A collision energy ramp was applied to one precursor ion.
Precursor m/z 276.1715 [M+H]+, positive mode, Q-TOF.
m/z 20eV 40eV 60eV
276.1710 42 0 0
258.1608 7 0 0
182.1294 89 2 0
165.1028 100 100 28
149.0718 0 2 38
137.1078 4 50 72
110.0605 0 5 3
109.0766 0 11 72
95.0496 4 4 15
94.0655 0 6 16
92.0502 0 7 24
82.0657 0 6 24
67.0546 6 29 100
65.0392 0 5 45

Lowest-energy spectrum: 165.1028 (C9H13N2O+) on top. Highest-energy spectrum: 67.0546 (C5H7+) on top.
Fragments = 182.1294 C9H16N3O+; 165.1028 C9H13N2O+; 149.0718 C8H9N2O+; 137.1078 C8H13N2+; 109.0766 C6H9N2+; 95.0496 C6H7O+; 94.0655 C6H8N+; 92.0502 C6H6N+
Formula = C15H21N3O2
Smiles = CCc1n[nH]c(=O)c(CNC(=O)C2CC=CC2)c1CC
Name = N-[(5,6-diethyl-3-oxo-2,3-dihydropyridazin-4-yl)methyl]cyclopent-3-ene-1-carboxamide
